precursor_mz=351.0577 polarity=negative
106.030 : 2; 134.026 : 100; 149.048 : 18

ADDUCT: [M-H]-
FORMULA: C16H17ClN2O3S
FRAGMENTS: 134.026 C7H4NO2-
GROUPS: amide; benzene ring; thiophene; aryl chloride
SMILES: c1(NC(C)=O)ccc(OCC(=O)N(C)Cc2ccc(Cl)s2)cc1
INSTRUMENT: Bruker timsTOF Pro 2
COLLISION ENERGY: 40 eV
CCS: 179.1
